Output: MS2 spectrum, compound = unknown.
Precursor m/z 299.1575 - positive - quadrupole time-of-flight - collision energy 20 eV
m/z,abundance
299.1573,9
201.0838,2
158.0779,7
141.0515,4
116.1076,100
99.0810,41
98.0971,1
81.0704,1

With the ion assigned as [M+H]+, the free molecule has mass 299.1575 - 1.0073 = 298.1502.
Formula: C15H20F2N2O2, +3.2 ppm, RDBE 6 (one of 26 candidates at 10 ppm).
What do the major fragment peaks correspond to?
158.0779 C8H10F2N+, loss of C7H11NO2
141.0515 C8H7F2+, loss of C7H14N2O2
116.1076 C6H14NO+, loss of C9H7F2NO
99.0810 C6H11O+, loss of C9H10F2N2O
Assign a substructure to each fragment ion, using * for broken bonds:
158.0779 *NCCc1ccc(F)cc1F
141.0515 *CCc1ccc(F)cc1F
116.1076 *NC(C)C1CCCO1
99.0810 *C(C)C1CCCO1
Correct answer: CC(NC(=O)NCCc1ccc(F)cc1F)C1CCCO1 with formula C15H20F2N2O2
Stereoisomers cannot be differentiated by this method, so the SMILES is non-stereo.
